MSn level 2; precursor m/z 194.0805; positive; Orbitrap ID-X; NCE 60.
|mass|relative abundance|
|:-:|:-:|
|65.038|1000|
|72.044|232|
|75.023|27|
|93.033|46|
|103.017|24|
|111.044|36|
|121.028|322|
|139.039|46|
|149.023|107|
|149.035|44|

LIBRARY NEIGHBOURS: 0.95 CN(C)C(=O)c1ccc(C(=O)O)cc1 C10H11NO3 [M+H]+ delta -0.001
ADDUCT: [M+H]+
NEUTRAL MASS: 193.0739
FORMULA: C10H11NO3
GROUPS: carboxylic acid; amide; benzene ring
SMILES: CN(C)C(=O)c1cccc(C(=O)O)c1
